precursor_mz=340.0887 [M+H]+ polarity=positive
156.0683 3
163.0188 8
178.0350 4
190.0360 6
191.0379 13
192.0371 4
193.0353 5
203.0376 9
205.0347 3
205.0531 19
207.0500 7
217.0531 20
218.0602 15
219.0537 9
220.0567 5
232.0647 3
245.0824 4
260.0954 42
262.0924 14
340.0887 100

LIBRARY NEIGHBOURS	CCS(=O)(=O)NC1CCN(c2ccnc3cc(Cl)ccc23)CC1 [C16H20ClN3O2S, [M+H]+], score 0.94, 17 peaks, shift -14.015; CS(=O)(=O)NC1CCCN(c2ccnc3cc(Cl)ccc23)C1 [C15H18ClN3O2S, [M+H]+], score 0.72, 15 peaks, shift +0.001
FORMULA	C15H18ClN3O2S
PRECURSOR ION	C15H19ClN3O2S+
GROUPS	sulfonamide; benzene ring; pyridine; piperidine; aryl chloride
SMILES	CS(=O)(=O)NC1CCN(c2ccnc3cc(Cl)ccc23)CC1
INSTRUMENT	Bruker timsTOF Pro 2
COLLISION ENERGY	stepped 20/40/60 eV
CCS	178.6
